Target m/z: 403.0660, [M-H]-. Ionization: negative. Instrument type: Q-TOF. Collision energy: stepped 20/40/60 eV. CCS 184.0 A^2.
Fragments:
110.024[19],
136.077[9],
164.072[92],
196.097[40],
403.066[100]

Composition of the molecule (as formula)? C19H21BrN2O3
Structural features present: ester; amide; methoxy; benzene ring; indole; aryl bromide
Annotation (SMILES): COC(=O)C(Cc1c[nH]c2ccc(Br)cc12)NC(=O)C1CC=CCC1
